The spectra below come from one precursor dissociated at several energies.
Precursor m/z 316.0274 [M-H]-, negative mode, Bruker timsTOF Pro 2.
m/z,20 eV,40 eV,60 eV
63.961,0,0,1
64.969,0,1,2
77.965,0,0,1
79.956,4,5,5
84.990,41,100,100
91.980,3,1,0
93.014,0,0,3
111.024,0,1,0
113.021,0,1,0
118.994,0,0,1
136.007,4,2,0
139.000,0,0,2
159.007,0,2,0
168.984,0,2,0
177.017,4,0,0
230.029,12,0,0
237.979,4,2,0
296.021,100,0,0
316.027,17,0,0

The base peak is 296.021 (C10H9F3NO4S-) when the collision energy is low and 84.990 (CF3O-) when it is high.
Exercise: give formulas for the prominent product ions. 296.021 C10H9F3NO4S-, 230.029 C9H9FNO3S-, 84.990 CF3O-. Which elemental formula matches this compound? C10H11F4NO4S. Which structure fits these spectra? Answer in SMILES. CC(O)CNS(=O)(=O)c1c(F)cccc1OC(F)(F)F.
